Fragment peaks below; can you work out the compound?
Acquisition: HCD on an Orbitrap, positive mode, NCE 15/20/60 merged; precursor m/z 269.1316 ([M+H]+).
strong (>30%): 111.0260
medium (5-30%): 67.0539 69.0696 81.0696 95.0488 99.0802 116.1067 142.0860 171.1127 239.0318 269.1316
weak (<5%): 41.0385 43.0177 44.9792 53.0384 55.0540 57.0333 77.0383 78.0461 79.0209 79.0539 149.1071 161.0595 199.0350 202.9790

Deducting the [M+H]+ adduct from the precursor gives 269.1316 - 1.0073 = 268.1243 Da.
9 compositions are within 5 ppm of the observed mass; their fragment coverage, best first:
C13H20N2O2S -0.8 ppm, 95%
C10H18F2N2O4 +3.2 ppm, 37%
C15H21ClO2 +4.9 ppm, 30%
C11H22FO4P +1.3 ppm, 23%
In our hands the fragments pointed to C13H20N2O2S: -0.8 ppm, RDBE 5.
Going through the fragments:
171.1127 C8H15N2O2+, loss of C5H6S
142.0860 C7H12NO2+, loss of C6H9NS
116.1067 C6H14NO+, loss of C7H7NOS
111.0260 C6H7S+, loss of C7H14N2O2
99.0802 C6H11O+, loss of C7H10N2OS
81.0696 C6H9+, loss of C7H12N2O2S
67.0539 C5H7+, loss of C8H14N2O2S
Fragment-to-structure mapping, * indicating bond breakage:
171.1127 *CNC(=O)NCC1CCOCC1
142.0860 *C(=O)NCC1CCOCC1
116.1067 *NCC1CCOCC1
111.0260 *Cc1sccc1C
With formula C13H20N2O2S, the structure that explains the spectrum is Cc1ccsc1CNC(=O)NCC1CCOCC1.
